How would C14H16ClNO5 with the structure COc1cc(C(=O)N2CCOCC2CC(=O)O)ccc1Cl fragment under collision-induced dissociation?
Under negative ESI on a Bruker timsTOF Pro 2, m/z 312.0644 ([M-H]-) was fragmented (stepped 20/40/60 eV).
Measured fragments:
HIGH (over 30%)	268.0753	312.0655
MID (5 to 30%)	210.0327	141.0110
LOW (up to 5%)	194.0010	185.0014
Collision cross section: 169.9
